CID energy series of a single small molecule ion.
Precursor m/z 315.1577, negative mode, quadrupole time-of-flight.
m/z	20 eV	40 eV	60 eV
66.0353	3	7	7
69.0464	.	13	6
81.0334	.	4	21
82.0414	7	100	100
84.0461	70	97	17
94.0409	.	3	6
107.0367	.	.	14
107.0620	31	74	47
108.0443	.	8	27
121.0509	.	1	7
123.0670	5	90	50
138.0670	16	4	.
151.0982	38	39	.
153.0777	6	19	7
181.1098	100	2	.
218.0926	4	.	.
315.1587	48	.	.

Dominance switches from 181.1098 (C8H13N4O-) to 82.0414 (C3H4N3-) across the collision energy range.
ADDUCT: [M-H]-
FRAGMENTS: 181.1098 C8H13N4O-; 153.0777 C6H9N4O-; 151.0982 C7H11N4-; 138.0670 C6H8N3O-; 123.0670 C5H7N4-; 107.0620 C6H7N2-; 84.0461 C4H6NO-; 82.0414 C3H4N3-
FORMULA: C15H20N6O2
SMILES: CCn1cnnc1C1CN(C(=O)Nc2ccc(C)nc2)CCO1
